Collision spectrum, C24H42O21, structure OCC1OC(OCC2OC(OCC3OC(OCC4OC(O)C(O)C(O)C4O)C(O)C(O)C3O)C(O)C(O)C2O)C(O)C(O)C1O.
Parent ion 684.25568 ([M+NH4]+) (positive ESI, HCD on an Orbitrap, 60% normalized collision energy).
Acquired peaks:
m/e int
55.01763 3
57.03328 6
61.02819 12
69.03321 18
71.04913 2
73.02820 3
81.03320 8
85.02812 100
87.04378 3
91.03877 3
97.02811 25
99.04378 5
109.02817 10
127.03874 17
145.04923 6
